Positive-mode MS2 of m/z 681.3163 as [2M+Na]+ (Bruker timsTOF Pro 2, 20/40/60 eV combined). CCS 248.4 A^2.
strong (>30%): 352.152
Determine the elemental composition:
C19H23NO4
